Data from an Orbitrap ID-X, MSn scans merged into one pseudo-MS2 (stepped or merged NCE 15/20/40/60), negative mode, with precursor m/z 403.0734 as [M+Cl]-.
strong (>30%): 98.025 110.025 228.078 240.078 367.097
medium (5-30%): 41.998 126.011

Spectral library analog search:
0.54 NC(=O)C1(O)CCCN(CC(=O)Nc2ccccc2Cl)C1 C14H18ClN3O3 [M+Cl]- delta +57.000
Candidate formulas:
C19H17ClN4O2 (0.0 ppm), C24H16O4 (-2.3 ppm), C17H21O7P (+4.1 ppm), C22H15F3O2 (+4.3 ppm); 70 CHNOPSFCl formulas within 5 ppm
Q: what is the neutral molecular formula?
C19H17ClN4O2
Which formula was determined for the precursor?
C19H17Cl2N4O2-
What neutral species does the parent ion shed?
ClH (hydrogen chloride) to 367.097
Top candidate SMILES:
O=C(NCc1nc2ccccc2[nH]1)C1CC(=O)N(c2ccc(Cl)cc2)C1
